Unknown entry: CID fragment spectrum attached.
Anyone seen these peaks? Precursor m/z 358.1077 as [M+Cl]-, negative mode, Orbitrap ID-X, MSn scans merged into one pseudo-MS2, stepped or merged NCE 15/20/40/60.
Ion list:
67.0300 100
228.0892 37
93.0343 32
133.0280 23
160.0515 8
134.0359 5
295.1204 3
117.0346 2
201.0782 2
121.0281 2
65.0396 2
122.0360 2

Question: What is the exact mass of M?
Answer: 323.1382
Question: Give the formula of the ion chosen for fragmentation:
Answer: C17H17ClN5O2-
Question: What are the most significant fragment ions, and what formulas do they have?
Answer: 228.0892 C11H10N5O-, 160.0515 C8H6N3O-, 134.0359 C6H4N3O-, 93.0343 C6H5O-, 67.0300 C3H3N2-
Question: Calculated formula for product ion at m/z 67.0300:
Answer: C3H3N2-
Question: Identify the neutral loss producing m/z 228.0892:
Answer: C6H7ClO
Question: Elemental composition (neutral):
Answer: C17H17N5O2
Question: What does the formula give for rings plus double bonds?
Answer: 12
Question: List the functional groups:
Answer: nitrile, benzene ring, imidazole
Question: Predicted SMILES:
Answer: N#Cc1nc(COc2ccccc2)oc1NCCCn1ccnc1
Question: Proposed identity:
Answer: 5-{[3-(1H-imidazol-1-yl)propyl]amino}-2-(phenoxymethyl)-1,3-oxazole-4-carbonitrile
